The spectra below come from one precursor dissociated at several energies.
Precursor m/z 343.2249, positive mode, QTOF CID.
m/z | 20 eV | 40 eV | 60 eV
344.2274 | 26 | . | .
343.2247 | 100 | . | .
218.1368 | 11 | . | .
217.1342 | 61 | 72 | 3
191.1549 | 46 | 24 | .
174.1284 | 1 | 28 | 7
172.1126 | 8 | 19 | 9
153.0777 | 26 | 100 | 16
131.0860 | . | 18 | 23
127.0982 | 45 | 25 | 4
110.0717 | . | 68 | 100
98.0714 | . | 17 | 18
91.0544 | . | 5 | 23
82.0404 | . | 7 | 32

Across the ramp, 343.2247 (C18H27N6O+) is the base peak at the low end and 110.0717 (C5H8N3+) at the high end.
{"adduct": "[M+H]+", "fragments": "217.1342 C13H17N2O+; 191.1549 C12H19N2+; 174.1284 C12H16N+; 172.1126 C12H14N+; 153.0777 C6H9N4O+; 131.0860 C10H11+; 127.0982 C5H11N4+; 110.0717 C5H8N3+", "formula": "C18H26N6O", "smiles": "CCn1cnnc1CNC(=O)NCC1CN(C)CC1c1ccccc1"}
